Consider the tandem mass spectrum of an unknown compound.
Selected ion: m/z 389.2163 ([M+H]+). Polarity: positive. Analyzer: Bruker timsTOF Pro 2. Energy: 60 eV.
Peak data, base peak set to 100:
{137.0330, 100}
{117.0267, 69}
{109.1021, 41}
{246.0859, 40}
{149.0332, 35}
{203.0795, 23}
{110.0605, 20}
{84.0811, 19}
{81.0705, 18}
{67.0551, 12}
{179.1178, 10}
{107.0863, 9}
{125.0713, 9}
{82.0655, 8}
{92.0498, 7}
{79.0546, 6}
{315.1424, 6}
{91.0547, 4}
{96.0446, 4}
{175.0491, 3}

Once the [M+H]+ adduct is accounted for, M = 389.2163 - 1.0073 = 388.2090 Da.
Formula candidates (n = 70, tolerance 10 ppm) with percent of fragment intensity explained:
C19H31F2N2O2P -0.3 ppm, 99%
C18H27F3N4O2 +1.1 ppm, 99%
C13H25FN10O3 -1.3 ppm, 99%
C16H24N10O2 +1.7 ppm, 100%
Tie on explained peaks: C18H27F3N4O2 vs C16H24N10O2. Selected C18H27F3N4O2 at +1.1 ppm, RDBE 6.
Subformula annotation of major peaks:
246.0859 C10H11F3N3O+, loss of C8H17NO
203.0795 C9H10F3N2+, loss of C9H18N2O2
149.0332 C5H4F3N2+, loss of C13H24N2O2
137.0330 C4H4F3N2+, loss of C14H24N2O2
110.0605 C6H8NO+, loss of C12H20F3N3O
109.1021 C8H13+, loss of C10H15F3N4O2
84.0811 C5H10N+, loss of C13H18F3N3O2; tetrahydropyridinium (piperidine type)
81.0705 C6H9+, loss of C12H19F3N4O2
67.0551 C5H7+, loss of C13H21F3N4O2
Cleaved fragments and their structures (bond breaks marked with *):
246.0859 *C(=O)N1CCC(n2ccc(C(F)(F)F)n2)CC1
203.0795 *CCC(CC*)n1ccc(C(F)(F)F)n1
149.0332 *C(*)n1ccc(C(F)(F)F)n1
137.0330 *n1ccc(C(F)(F)F)n1
Output: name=N-(2,2,5,5-tetramethyloxolan-3-yl)-4-[3-(trifluoromethyl)-1H-pyrazol-1-yl]piperidine-1-carboxamide; formula=C18H27F3N4O2; smiles=c1cn(C2CCN(C(=O)NC3CC(C)(C)OC3(C)C)CC2)nc1C(F)(F)F
